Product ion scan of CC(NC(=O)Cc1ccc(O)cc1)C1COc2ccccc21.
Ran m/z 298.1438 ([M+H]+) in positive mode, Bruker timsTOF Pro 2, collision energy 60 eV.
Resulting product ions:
77.0392 (13, C6H5+), 79.0549 (3, C6H7+), 91.0546 (100, C7H7+), 107.0495 (35, C7H7O+), 119.0860 (3, C9H11+), 128.0624 (3, C10H8+), 131.0495 (3, C9H7O+), 132.0571 (4, C9H8O+)
